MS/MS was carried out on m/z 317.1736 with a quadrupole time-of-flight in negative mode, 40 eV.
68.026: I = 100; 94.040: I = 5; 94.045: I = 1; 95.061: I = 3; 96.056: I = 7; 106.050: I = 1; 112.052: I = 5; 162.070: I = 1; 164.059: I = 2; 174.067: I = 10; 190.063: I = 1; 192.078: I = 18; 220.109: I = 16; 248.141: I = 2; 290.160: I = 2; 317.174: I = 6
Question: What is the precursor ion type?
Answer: [M-H]-
Question: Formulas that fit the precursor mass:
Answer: C17H25F3O2 (+0.7 ppm), C15H22N6O2 (+1.4 ppm), C17H28F2OS (-6.3 ppm); 25 CHNOPSFCl formulas within 10 ppm
Question: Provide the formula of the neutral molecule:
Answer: C15H22N6O2
Question: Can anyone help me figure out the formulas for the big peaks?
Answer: 220.109 C11H14N3O2-, 192.078 C9H10N3O2-, 68.026 C2H2N3-
Question: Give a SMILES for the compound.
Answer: CCn1cc(C2OCCCC2NC(=O)C(C)n2cncn2)cn1
